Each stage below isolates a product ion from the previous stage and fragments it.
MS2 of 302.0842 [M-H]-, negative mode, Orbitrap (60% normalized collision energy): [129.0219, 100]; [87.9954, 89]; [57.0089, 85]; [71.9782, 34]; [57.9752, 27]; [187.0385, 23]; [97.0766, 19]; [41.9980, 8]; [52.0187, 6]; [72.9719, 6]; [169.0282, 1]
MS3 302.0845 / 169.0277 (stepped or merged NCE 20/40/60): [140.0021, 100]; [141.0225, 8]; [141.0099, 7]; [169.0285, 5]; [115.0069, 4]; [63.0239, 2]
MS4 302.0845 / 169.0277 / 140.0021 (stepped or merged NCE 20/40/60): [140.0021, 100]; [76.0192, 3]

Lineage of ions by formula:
C11H17ClN5OS-, minus C5H11NOS gives C6H6ClN4-, minus CH3N gives C5H3ClN3-
Question: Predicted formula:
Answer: C11H18ClN5OS
Question: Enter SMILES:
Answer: CCCCNC(=S)NNC(=O)c1c(Cl)c(C)nn1C
